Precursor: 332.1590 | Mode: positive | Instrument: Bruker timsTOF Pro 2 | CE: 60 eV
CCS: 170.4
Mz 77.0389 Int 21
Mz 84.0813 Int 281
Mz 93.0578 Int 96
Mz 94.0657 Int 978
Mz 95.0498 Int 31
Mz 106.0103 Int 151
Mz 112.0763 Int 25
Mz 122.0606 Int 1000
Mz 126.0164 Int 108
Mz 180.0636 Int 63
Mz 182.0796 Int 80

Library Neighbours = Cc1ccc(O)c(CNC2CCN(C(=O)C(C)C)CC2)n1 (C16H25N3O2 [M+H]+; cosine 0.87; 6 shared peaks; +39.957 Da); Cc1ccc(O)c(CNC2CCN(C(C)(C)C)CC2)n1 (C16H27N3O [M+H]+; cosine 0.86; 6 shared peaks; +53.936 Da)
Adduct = [M+H]+
Formula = C15H20F3N3O2
Precursor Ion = C15H21F3N3O2+
Rdbe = 6
Smiles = Cc1ccc(O)c(CN2CCCC(C(=O)NCC(F)(F)F)C2)n1
